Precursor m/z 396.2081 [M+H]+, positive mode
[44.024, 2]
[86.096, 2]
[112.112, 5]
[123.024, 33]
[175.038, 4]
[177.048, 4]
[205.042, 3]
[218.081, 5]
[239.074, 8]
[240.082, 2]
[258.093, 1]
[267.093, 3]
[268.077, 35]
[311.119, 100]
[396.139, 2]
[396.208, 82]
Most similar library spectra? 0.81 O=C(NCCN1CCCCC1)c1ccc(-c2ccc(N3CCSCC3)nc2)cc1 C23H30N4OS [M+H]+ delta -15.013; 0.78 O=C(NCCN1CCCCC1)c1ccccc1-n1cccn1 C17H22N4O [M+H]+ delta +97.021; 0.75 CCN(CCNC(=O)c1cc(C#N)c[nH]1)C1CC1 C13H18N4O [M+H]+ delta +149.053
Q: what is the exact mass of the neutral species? 395.2009
Possible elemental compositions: C16H34N3O4PS (+0.2 ppm), C23H26FN3O2 (-0.2 ppm), C15H28ClF2N7O (-0.9 ppm), C18H26F5N3O (+3.1 ppm), C18H29N5O3S (+4.3 ppm); 34 CHNOPSFCl formulas within 5 ppm
Chemical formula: C23H26FN3O2
Identify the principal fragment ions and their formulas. 311.119 C18H16FN2O2+; 268.077 C16H11FNO2+; 239.074 C15H10FNO+
Best-matching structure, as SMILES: O=C(NCCN1CCCCC1)c1ccc2c(c1)N(C(=O)c1ccc(F)cc1)CC2
Instrument: Orbitrap ID-X
Which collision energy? NCE 20/45/60 merged
